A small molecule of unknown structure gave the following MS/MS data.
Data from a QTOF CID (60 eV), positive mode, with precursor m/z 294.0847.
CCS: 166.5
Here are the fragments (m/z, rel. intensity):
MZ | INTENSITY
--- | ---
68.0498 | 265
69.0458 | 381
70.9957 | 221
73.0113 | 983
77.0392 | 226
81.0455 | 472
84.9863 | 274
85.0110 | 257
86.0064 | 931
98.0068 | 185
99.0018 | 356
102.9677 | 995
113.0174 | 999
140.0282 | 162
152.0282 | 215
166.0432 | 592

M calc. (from [M+H]+): 294.0847 - 1.0073 = 293.0774 Da
Entry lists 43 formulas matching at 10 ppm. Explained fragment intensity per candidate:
C12H15N5S2 +1.8 ppm, 100%
C9H16FN5OS2 -2.1 ppm, 100%
C11H20ClN3S2 -4.4 ppm, 89%
Result: C12H15N5S2 (+1.8 ppm, RDBE 8). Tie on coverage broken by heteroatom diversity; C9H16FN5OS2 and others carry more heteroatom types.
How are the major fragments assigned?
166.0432 C7H8N3S+, loss of C5H8N2S
152.0282 C6H6N3S+, loss of C6H10N2S
140.0282 C5H6N3S+, loss of C7H10N2S
113.0174 C4H5N2S+, loss of C8H11N3S
99.0018 C3H3N2S+, loss of C9H13N3S
98.0068 C4H4NS+, loss of C8H12N4S
84.9863 C2HN2S+, loss of C10H15N3S
Substructure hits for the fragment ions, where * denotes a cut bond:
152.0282 *Cn1c(S*)nnc1C1CC1
113.0174 *c1nc(CC)ns1
99.0018 *Cc1nsc(*)n1
84.9863 *c1nsc(*)n1
Note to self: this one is C=CCn1c(Sc2nc(CC)ns2)nnc1C1CC1, C12H15N5S2.
